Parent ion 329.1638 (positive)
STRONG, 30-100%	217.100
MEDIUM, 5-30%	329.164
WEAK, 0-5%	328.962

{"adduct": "[M+H]+", "formula": "C14H24N4O3S", "groups": "tertiary amine; sulfonamide; piperidine", "smiles": "CC(C)c1noc(CN2CCC(NS(=O)(=O)C3CC3)CC2)n1", "name": "N-(1-{[3-(propan-2-yl)-1,2,4-oxadiazol-5-yl]methyl}piperidin-4-yl)cyclopropanesulfonamide", "instrument": "Orbitrap ID-X", "collision_energy": "15% (normalized)"}
